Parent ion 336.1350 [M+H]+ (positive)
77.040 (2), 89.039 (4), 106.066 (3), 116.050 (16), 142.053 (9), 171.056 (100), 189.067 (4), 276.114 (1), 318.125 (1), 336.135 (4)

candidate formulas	C19H17N3O3 (+2.2 ppm), C9H15F6N7 (-4.7 ppm), C16H18F5NO (-9.3 ppm), C24H17NO (-9.8 ppm); 60 CHNOPSFCl formulas within 10 ppm
formula	C19H17N3O3
precursor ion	C19H18N3O3+
smiles	O=C(O)CCc1ccc(NC(=O)c2ccn(-c3ccccc3)n2)cc1
instrument	Bruker timsTOF Pro 2
collision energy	stepped 20/40/60 eV
ccs	188.3
